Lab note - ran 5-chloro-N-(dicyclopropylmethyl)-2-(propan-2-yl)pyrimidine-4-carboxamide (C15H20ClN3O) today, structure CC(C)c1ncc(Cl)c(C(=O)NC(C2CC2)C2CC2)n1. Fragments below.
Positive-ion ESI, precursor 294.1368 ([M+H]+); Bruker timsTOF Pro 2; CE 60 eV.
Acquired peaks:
67.0543 278
87.9951 271
129.0217 266
141.0222 999
142.0294 562
155.0377 265
156.0457 182
